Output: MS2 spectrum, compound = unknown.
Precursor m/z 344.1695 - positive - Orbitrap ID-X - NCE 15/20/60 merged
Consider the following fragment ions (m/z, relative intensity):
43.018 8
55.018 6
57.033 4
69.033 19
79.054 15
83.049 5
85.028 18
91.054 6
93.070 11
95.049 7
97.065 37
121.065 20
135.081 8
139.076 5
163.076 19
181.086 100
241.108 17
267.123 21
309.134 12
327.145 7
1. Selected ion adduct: [M+NH4]+
2. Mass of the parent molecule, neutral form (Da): 326.1366
3. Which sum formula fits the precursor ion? C16H26NO7+
4. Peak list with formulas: 267.123 C14H19O5+; 181.086 C10H13O3+; 69.033 C4H5O+
5. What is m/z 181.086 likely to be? C10H13O3+
6. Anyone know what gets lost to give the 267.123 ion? C2H7NO2
7. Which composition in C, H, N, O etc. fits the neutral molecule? C16H22O7
8. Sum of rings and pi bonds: 6
9. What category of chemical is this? Organic acids and derivatives > Carboxylic acids and derivatives > Tricarboxylic acids and derivatives
10. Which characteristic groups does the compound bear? ester; lactone; alcohol
11. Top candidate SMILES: CC=CC(=O)OC1C=CC(O)C(OC(C)=O)CCC(=O)OC1C
